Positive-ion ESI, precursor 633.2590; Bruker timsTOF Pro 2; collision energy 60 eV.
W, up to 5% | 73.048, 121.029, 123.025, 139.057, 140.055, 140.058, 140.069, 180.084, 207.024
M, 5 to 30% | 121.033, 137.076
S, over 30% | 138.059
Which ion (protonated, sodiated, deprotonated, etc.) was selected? [2M+H]+
What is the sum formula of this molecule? C14H21FN2O3S
Which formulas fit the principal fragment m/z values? 138.059 C4H12NO2S+, 137.076 C9H10F+
Deduced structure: O=S(C)(=O)CC(C)NC(=O)NCCc1ccc(F)cc1C
